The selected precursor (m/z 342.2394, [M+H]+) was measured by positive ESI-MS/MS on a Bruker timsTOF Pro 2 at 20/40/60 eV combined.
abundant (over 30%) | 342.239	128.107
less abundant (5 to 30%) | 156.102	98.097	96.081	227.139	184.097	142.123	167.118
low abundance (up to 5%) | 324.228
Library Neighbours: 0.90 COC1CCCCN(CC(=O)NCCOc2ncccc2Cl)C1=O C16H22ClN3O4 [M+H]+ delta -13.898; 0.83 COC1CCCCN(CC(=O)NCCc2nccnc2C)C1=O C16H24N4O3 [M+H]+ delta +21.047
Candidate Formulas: C17H31N3O4 (+2.0 ppm), C18H32FN3S (+5.9 ppm), C17H31F4NO (-6.0 ppm), C15H30F3N3O2 (+9.1 ppm); 19 CHNOPSFCl formulas within 10 ppm
Formula: C17H31N3O4
Groups: amide, lactam, methoxy, tertiary amine, morpholine
Smiles: N1(CCNC(=O)CN2CCCCC(OC)C2=O)CCOCC1(C)C
